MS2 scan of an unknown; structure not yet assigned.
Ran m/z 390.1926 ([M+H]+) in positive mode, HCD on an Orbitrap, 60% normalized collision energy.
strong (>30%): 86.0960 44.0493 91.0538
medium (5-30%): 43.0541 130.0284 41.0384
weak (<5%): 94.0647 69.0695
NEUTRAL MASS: 389.1852
PRECURSOR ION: C22H24N5O2+
DIAGNOSTIC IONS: 91.0538 = benzyl/tropylium
FORMULA: C22H23N5O2
RDBE: 14
GROUPS: primary amine; benzene ring
SMILES: CC(C)CC(N)c1noc(-c2nn(Cc3ccccc3)c(=O)c3ccccc23)n1
